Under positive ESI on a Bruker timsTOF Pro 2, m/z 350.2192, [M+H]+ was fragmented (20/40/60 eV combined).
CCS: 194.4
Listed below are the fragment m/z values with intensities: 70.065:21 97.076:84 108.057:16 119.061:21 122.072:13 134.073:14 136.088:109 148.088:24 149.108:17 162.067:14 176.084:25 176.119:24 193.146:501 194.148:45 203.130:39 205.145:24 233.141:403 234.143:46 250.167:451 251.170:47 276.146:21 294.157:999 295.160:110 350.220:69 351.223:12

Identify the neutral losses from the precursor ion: C4H8 (butene) to 294.157, C5H8O2 (a Boc group, as isobutene + CO2) to 250.167. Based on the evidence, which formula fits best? C17H27N5O3. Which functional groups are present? amide, tertiary amine, carbamate, pyridine, piperazine. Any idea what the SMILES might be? CN1CCN(c2ccc(NC(=O)CNC(=O)OC(C)(C)C)nc2)CC1.
